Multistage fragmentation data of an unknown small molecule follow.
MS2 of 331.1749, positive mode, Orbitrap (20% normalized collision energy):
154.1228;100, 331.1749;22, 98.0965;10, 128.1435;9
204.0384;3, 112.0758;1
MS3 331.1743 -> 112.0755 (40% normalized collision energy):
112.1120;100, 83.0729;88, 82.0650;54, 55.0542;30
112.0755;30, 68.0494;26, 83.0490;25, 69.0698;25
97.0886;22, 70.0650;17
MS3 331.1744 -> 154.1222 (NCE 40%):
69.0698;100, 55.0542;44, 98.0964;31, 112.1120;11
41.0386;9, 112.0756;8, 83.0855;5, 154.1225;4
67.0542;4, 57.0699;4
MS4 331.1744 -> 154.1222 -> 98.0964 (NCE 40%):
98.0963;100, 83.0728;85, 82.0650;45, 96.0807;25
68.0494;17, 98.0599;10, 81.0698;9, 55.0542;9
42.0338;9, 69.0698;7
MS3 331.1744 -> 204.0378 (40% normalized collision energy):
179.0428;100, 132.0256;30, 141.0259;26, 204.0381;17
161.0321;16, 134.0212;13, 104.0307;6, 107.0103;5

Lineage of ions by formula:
C15H22F3N4O+ -(C9H12F3N3)-> C6H10NO+
C15H22F3N4O+ -(C6H6F3N3)-> C9H16NO+ -(C3H4O)-> C6H12N+
C15H22F3N4O+ -(C8H17N)-> C7H5F3N3O+
How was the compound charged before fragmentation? [M+H]+. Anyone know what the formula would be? C15H21F3N4O. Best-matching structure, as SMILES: CC1CCN(C(=O)NCc2nccc(C(F)(F)F)n2)CC1(C)C.
